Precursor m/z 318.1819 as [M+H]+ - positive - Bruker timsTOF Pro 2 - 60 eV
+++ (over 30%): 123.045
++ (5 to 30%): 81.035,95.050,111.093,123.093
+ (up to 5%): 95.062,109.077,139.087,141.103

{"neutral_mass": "317.1739", "precursor_ion": "C17H24N3O3+", "fragments": "123.045 C7H7O2+, 111.093 C6H11N2+, 81.035 C5H5O+", "formula": "C17H23N3O3", "rdbe": "8", "groups": "amide; furan; pyrazole", "smiles": "Cc1cc(C(=O)NC2CCOC2c2c(C)nn(C)c2C)c(C)o1"}
